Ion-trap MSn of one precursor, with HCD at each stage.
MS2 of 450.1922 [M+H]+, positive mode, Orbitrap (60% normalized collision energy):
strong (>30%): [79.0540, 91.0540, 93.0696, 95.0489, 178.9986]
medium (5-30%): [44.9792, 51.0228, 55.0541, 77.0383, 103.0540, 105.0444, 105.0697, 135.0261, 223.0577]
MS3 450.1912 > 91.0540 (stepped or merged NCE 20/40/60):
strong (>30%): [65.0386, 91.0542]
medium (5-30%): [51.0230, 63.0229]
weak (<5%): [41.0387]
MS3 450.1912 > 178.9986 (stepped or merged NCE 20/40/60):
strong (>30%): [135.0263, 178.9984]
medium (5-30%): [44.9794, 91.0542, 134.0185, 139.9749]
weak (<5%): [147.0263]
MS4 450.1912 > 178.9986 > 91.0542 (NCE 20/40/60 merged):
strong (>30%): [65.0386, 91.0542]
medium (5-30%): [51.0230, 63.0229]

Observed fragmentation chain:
C27H32NOS2+ -(C20H25NOS2)-> C7H7+
C27H32NOS2+ -(C18H25NO)-> C9H7S2+ -(C2S2)-> C7H7+
Proposed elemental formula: C27H31NOS2
Deduced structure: c1(-c2ccsc2)csc(COc2cccc(CN(CC)CC=CC#CC(C)(C)C)c2)c1
